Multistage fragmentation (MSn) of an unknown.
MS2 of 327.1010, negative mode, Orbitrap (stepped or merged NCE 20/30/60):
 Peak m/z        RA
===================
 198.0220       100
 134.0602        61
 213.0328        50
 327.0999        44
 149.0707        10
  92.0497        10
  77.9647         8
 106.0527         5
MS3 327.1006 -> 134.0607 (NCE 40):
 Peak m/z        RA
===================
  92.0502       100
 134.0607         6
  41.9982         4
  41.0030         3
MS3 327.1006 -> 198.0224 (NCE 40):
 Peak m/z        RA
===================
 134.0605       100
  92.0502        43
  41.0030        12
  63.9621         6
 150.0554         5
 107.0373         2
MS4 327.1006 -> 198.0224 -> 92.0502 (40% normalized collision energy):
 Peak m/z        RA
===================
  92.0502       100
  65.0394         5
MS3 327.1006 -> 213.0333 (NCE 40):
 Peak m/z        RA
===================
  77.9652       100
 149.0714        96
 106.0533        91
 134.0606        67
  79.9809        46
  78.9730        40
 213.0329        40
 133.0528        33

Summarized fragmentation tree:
C14H19N2O5S- -(C6H11NO4S)-> C8H8NO-
C14H19N2O5S- -(C6H11NO2)-> C8H8NO3S- -(C2H2O3S)-> C6H6N-
C14H19N2O5S- -(C6H10O2)-> C8H9N2O3S-
Adduct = [M-H]-
Formula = C14H20N2O5S
Smiles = CC(=O)Nc1ccc(S(=O)(=O)NC(CC(C)C)C(=O)O)cc1
